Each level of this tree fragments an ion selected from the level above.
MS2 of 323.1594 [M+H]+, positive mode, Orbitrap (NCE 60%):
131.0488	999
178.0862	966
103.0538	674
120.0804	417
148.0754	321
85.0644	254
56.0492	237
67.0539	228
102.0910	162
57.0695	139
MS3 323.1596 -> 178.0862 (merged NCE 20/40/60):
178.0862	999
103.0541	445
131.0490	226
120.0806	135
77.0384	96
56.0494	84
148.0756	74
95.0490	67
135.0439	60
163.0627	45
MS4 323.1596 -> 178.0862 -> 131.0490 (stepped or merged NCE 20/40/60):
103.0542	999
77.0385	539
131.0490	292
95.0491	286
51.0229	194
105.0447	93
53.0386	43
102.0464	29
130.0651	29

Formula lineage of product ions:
C16H23N2O5+ -(C6H11NO3)-> C10H12NO2+ -(CH5NO)-> C9H7O+
{"formula": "C16H22N2O5", "smiles": "c1cc2c(cc1C(C)(O)CNC(=O)NC1CCOCC1)OCO2"}
